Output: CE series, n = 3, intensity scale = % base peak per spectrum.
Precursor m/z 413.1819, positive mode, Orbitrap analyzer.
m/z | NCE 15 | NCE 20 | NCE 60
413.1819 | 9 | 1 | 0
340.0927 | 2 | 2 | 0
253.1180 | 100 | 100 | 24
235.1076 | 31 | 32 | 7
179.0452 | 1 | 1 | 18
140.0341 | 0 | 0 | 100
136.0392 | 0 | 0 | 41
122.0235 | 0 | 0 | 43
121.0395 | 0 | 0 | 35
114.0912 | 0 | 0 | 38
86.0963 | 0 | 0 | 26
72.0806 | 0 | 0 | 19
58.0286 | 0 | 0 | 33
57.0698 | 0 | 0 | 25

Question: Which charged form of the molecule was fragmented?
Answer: [M+H]+
Question: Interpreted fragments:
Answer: 136.0392 C7H6NO2+, 121.0395 C6H5N2O+, 114.0912 C6H12NO+, 86.0963 C5H12N+, 72.0806 C4H10N+, 58.0286 C2H4NO+, 57.0698 C4H9+
Question: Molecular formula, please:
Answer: C21H24N4O5
Question: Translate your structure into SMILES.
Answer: CCC(C)NC(=O)Cn1cccc(-c2nc(-c3ccc(OC)c(OC)c3)no2)c1=O
Question: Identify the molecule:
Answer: N-(BUTAN-2-YL)-2-{3-[3-(3,4-DIMETHOXYPHENYL)-1,2,4-OXADIAZOL-5-YL]-2-OXO-1,2-DIHYDROPYRIDIN-1-YL}ACETAMIDE
